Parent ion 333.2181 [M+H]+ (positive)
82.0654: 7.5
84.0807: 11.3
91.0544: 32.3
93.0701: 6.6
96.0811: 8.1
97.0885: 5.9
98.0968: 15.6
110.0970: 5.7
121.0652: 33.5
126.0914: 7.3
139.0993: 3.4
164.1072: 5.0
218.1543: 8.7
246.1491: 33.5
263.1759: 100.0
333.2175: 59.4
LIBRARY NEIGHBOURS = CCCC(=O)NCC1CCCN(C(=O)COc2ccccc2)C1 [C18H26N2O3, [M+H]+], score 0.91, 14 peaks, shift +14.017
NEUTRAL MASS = 332.2100
CANDIDATE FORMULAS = C19H28N2O3 (+2.5 ppm), C14H29ClN6O (+5.1 ppm), C13H29N6O2P (+5.6 ppm); 19 CHNOPSFCl formulas within 10 ppm
FORMULA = C19H28N2O3
PRECURSOR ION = C19H29N2O3+
FRAGMENTS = 263.1759 C15H23N2O2+; 246.1491 C15H20NO2+; 218.1543 C14H20NO+; 121.0652 C8H9O+; 98.0968 C6H12N+; 96.0811 C6H10N+; 91.0544 C7H7+; 84.0807 C5H10N+
DIAGNOSTIC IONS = 84.0807 = tetrahydropyridinium (piperidine type)
SMILES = CCCC(=O)NCC1CCCN(C(=O)COc2cccc(C)c2)C1
INSTRUMENT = Bruker timsTOF Pro 2
COLLISION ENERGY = stepped 20/40/60 eV
CCS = 183.7
